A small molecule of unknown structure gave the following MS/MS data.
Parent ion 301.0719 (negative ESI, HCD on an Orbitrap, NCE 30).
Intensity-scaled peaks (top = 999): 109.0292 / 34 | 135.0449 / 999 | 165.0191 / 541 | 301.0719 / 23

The [M-H]- assignment implies a neutral mass of 301.0719 + 1.0073 = 302.0792 Da.
Considering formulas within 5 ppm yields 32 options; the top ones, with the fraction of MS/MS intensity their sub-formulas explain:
C16H14O6 +0.5 ppm, 100%
C14H16F2O3S +1.2 ppm, 100%
C9H14N6O4S -1.8 ppm, 100%
C11H15ClN4O4 +3.3 ppm, 100%
C13H15FO7 -3.3 ppm, 100%
Equal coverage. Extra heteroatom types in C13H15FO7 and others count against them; C16H14O6 stands (+0.5 ppm, RDBE 10).
Top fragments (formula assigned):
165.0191 C8H5O4-, loss of C8H8O2
135.0449 C8H7O2-, loss of C8H6O4
109.0292 C6H5O2-, loss of C10H8O4
The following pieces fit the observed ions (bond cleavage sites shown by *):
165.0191 *Oc1cc(OC)cc(O)c1C(*)=O
135.0449 *CC(*)c1cc(O)cc(O)c1
109.0292 *c1cc(O)cc(O)c1
Thus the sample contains Blumeatin (C16H14O6), drawn as COc1cc(O)c2c(c1)OC(c1cc(O)cc(O)c1)CC2=O.
WARNING: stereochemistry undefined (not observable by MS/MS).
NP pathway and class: Shikimates and Phenylpropanoids / Flavonoids
